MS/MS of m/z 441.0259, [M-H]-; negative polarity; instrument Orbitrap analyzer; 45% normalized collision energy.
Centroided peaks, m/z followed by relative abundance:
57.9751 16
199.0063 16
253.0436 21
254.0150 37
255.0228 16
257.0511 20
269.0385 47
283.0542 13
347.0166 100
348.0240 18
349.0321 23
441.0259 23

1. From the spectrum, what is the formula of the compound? C17H18N2O6S3
2. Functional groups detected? sulfone; methoxy; aniline nitrogen; sulfonamide; benzene ring; thiazole
3. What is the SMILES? c1cc(OC)cc(S(=O)(=O)Nc2ccc3nc(S(=O)(=O)CC)sc3c2)c1OC
4. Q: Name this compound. N-[2-(ETHANESULFONYL)-1,3-BENZOTHIAZOL-6-YL]-2,5-DIMETHOXYBENZENE-1-SULFONAMIDE
